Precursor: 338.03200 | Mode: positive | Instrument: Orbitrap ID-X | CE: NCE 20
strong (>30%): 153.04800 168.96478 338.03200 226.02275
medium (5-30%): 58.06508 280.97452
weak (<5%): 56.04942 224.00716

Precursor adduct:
[M+H]+
Formula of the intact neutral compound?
C14H16BrN3S
Fragment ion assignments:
226.02275 C10H13BrN+, 168.96478 C7H6Br+, 153.04800 C7H9N2S+, 58.06508 C3H8N+
Hydrogen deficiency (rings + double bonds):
8
Q: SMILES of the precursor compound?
c1cc(CNCCCSc2ncccn2)ccc1Br
Compound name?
N-(4-bromobenzyl)-3-(pyrimidin-2-ylsulfanyl)propan-1-amine
